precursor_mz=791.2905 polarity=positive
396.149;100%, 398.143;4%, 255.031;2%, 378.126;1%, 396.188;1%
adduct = [2M+H]+
formula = C22H22ClN3O2
instrument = Bruker timsTOF Pro 2
collision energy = 40 eV
ccs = 282.5
